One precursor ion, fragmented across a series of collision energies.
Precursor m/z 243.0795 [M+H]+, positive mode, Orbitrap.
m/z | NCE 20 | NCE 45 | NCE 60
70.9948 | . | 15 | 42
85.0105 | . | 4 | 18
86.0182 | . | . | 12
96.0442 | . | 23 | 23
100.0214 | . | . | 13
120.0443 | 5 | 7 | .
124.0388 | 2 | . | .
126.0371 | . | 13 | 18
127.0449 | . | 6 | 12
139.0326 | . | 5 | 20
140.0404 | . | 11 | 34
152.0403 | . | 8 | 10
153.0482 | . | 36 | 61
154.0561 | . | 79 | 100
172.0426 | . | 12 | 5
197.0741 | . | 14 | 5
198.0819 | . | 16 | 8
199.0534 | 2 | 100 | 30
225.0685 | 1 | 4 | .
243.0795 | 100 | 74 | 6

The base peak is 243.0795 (C10H15N2O3S+) when the collision energy is low and 154.0561 (C7H10N2S+) when it is high.
- Molecular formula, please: C10H14N2O3S
- SMILES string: s1c(N2CCOCC2)nc(C)c1CC(=O)O
